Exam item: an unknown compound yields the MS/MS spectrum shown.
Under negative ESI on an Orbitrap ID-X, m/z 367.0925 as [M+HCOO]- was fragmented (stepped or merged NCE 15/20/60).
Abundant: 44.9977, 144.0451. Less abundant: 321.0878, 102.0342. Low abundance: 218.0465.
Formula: C18H14N2O4
Smiles: O=C(NCc1cc(-c2ccccc2)on1)c1ccc2c(c1)OCO2
